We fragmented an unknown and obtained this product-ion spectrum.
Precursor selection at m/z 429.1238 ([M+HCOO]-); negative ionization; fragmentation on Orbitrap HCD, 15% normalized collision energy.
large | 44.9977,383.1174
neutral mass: 384.1256
precursor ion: C20H21N4O5S-
fragments: 383.1174 C19H19N4O3S-, 44.9977 CHO2-
neutral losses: CH2O2 (formic acid from the adduct) to 383.1174
formula: C19H20N4O3S
rdbe: 12
groups: ester, amide, methoxy, benzene ring, pyrazole, thiazole
smiles: N(CCc1csc(-n2nc(C)cc2C)n1)C(=O)c1ccc(C(=O)OC)cc1
